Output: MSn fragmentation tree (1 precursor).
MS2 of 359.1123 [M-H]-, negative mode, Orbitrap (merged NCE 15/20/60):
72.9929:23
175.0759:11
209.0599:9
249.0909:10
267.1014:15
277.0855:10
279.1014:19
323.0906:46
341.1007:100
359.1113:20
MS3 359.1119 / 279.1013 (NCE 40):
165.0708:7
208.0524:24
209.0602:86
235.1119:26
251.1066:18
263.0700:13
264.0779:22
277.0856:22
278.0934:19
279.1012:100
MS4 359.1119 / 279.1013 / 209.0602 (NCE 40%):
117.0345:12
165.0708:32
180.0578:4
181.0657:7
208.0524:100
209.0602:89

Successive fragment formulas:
C19H19O7-, minus CH4O4 gives C18H15O3-
1. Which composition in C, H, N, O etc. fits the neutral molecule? C19H20O7
2. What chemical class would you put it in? Benzenoids / Tetralins
3. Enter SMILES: CC1CC(=O)C2C(O)(C1)CC(O)C13OC21C(=O)c1cccc(O)c1C3O
